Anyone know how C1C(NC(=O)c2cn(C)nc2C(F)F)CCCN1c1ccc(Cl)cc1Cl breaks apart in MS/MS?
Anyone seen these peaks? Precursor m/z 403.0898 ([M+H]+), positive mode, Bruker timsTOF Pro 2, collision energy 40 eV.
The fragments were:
mz,intensity,formula
159.0368,66,C6H5F2N2O+
171.9718,8,C7H4Cl2N+
173.9877,7,C7H6Cl2N+
185.9880,3,
192.0579,2,C11H11ClN+
193.0655,4,
200.0033,10,C9H8Cl2N+
228.0346,100,C11H12Cl2N+
242.1105,20,
